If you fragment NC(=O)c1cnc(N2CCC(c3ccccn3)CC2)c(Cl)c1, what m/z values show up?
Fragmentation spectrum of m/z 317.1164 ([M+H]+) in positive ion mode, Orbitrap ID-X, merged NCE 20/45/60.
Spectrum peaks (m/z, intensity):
91.0539=2
117.0570=27
118.0648=16
130.0649=11
131.0727=24
132.0805=3
144.0805=6
146.0961=100
184.0271=4
317.1163=52
